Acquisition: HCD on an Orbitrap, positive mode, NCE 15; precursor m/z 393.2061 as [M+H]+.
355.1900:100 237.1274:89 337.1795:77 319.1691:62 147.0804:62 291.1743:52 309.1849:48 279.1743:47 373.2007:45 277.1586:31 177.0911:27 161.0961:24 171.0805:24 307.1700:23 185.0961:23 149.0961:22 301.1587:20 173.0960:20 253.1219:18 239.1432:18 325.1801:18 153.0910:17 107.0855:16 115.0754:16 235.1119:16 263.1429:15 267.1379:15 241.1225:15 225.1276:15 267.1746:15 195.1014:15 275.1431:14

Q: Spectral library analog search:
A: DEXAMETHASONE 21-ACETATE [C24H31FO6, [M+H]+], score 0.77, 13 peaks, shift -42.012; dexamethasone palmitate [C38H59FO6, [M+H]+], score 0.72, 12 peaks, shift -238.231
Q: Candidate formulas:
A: C17H32N2O6S (+1.8 ppm), C10H30ClFN10OS (-2.3 ppm), C22H29FO5 (-2.8 ppm); 40 CHNOPSFCl formulas within 5 ppm
Q: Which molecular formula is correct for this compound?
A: C22H29FO5
Q: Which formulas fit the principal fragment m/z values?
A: 355.1900 C22H27O4+, 337.1795 C22H25O3+, 237.1274 C17H17O+
Q: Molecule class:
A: Hydroxysteroids
Q: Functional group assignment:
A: ketone, alcohol, steroid-type tetracycle
Q: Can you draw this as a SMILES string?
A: CC1CC2C3CCC4=CC(=O)C=CC4(C)C3(F)C(O)CC2(C)C1(O)C(=O)CO
